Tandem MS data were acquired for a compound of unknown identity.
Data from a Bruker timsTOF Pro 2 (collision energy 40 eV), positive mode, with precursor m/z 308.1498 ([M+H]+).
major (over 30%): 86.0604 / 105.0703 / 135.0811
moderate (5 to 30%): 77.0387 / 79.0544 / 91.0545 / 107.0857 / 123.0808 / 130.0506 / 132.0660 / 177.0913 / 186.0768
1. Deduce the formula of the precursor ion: C16H22NO5+
2. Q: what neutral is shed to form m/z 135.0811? C7H11NO4
3. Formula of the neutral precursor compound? C16H21NO5
4. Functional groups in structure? carboxylic acid, amide, benzene ring, morpholine
5. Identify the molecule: 4-[3-(3,4-dimethylphenoxy)propanoyl]morpholine-3-carboxylic acid
6. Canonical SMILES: Cc1ccc(OCCC(=O)N2CCOCC2C(=O)O)cc1C
